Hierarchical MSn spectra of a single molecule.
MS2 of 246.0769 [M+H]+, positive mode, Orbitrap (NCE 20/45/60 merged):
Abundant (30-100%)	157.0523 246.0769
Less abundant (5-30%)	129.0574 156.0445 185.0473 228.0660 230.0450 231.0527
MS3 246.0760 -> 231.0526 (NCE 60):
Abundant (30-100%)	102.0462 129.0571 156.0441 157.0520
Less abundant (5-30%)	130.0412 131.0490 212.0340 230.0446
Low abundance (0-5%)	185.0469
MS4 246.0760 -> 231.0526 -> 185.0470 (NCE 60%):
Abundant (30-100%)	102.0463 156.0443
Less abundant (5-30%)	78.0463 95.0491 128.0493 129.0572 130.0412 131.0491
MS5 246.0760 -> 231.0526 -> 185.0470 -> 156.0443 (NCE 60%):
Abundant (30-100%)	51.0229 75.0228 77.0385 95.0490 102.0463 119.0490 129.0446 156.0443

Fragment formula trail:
C13H12NO4+ -(CH3)-> C12H9NO4+ -(CH2O2)-> C11H7NO2+ -(CHO)-> C10H6NO+
Q: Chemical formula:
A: C13H11NO4
Q: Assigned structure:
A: COc1ccccc1-c1ccc(C(=O)O)c(=O)[nH]1
Q: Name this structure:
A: 6-(2-methoxyphenyl)-2-oxo-1,2-dihydropyridine-3-carboxylic acid
